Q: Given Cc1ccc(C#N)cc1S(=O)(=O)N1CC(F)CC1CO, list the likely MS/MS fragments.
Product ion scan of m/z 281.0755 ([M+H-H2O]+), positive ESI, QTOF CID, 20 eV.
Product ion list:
80.0503(0.09)
82.0651(0.10) = C5H8N+
99.0678(0.05) = C5H9NO+
116.0497(1.00) = C8H6N+
118.0550(0.02)
136.0218(0.02) = C7H6NS+
144.0561(0.19)
180.0124(0.35) = C8H6NO2S+
182.0067(0.03)
261.0684(0.09) = C13H13N2O2S+
281.0758(0.51) = C13H14FN2O2S+
CCS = 160.1
